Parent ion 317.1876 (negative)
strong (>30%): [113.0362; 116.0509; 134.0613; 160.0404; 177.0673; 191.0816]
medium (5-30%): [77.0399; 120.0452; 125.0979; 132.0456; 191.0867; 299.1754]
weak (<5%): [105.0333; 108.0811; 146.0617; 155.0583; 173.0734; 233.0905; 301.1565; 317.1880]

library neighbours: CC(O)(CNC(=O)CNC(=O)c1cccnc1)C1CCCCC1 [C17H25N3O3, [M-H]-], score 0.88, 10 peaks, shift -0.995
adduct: [M-H]-
neutral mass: 318.1943
formula: C18H26N2O3
groups: amide, alcohol, benzene ring
smiles: CC(O)(CNC(=O)CNC(=O)c1ccccc1)C1CCCCC1
instrument: Bruker timsTOF Pro 2
collision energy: 40 eV
ccs: 174.9
